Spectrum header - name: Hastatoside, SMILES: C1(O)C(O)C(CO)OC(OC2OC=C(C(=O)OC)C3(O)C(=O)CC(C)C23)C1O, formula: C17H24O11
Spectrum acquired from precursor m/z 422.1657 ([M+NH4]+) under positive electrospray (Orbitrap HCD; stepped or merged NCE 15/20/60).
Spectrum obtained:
69.033, 4% = C4H5O+ | 79.054, 4% = C6H7+ | 81.070, 20% = C6H9+ | 85.028, 8% = C4H5O2+ | 91.054, 5% = C7H7+ | 95.049, 43% = C6H7O+ | 109.065, 17% = C7H9O+ | 119.049, 4% = C8H7O+ | 127.075, 3% = C7H11O2+ | 137.060, 6% = C8H9O2+ | 141.018, 7% = C6H5O4+ | 145.050, 3% = C6H9O4+ | 147.044, 8% = C9H7O2+ | 155.034, 4% = C7H7O4+ | 165.055, 24% = C9H9O3+ | 179.071, 5% = C10H11O3+ | 193.050, 54% = C10H9O4+ | 207.065, 57% = C11H11O4+ | 225.076, 100% = C11H13O5+ | 243.086, 98% = C11H15O6+
